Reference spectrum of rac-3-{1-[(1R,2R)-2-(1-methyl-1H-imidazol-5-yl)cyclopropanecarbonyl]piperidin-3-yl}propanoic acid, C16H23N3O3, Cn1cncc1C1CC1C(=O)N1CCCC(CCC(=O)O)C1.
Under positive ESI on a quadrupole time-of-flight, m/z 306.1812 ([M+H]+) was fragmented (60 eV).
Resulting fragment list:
77.0391 | 8
80.0501 | 68
90.0344 | 7
93.0452 | 4
94.0655 | 62
104.0499 | 13
106.0531 | 5
107.0607 | 100
108.0447 | 9
116.0373 | 6
121.0764 | 100
131.0608 | 21
134.0478 | 13
149.0715 | 23
Ion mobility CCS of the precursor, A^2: 175.7
